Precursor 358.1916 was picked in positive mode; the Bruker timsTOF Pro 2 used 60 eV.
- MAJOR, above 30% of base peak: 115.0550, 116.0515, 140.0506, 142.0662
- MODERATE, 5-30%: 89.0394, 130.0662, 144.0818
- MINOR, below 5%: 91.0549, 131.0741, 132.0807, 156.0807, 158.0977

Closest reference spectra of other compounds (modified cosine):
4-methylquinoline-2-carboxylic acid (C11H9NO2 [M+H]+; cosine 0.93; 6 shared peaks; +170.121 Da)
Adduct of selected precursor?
[M+H]+
Give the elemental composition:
C23H23N3O
Major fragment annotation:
144.0818 C10H10N+; 142.0662 C10H8N+; 140.0506 C10H6N+; 131.0741 C9H9N+; 130.0662 C9H8N+; 116.0515 C8H6N+; 115.0550 C9H7+; 89.0394 C7H5+
Structural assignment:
N#Cc1ccc(C2(C(=O)N3CCCN4c5ccccc5CC4C3)CC2)cc1
